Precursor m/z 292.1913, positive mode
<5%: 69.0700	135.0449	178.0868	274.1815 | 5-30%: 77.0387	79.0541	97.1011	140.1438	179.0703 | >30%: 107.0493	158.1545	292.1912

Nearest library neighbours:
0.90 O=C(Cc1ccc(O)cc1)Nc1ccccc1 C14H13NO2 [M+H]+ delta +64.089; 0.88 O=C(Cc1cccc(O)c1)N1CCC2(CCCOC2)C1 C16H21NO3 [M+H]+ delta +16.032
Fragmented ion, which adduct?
[M+H]+
MolecularFormula:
C17H25NO3
Fragmentation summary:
179.0703 C10H11O3+, 158.1545 C9H20NO+, 140.1438 C9H18N+, 107.0493 C7H7O+, 97.1011 C7H13+, 79.0541 C6H7+, 77.0387 C6H5+
Which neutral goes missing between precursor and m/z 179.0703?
C7H15N
Is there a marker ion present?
77.0387 = phenyl
Tentative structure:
O=C(Cc1ccccc1O)N(CCO)CC1CCCCC1
Any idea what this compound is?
N-(cyclohexylmethyl)-N-(2-hydroxyethyl)-2-(2-hydroxyphenyl)acetamide
Instrument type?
Bruker timsTOF Pro 2
Collision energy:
stepped 20/40/60 eV
CCS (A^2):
170.7
